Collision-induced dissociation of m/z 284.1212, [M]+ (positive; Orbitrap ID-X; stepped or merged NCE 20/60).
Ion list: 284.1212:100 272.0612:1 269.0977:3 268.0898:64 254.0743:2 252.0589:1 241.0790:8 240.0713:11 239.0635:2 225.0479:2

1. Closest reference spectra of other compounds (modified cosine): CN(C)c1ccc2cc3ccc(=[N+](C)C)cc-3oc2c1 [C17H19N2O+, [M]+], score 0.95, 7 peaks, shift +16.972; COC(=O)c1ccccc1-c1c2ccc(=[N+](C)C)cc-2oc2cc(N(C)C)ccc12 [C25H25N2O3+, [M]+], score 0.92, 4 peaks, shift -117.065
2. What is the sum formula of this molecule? C16H18N3S+
3. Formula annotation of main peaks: 268.0898 C15H14N3S+, 241.0790 C14H13N2S+, 240.0713 C14H12N2S+
4. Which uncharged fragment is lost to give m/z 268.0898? CH4
5. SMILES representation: CN(C)c1ccc2nc3ccc(=[N+](C)C)cc-3sc2c1
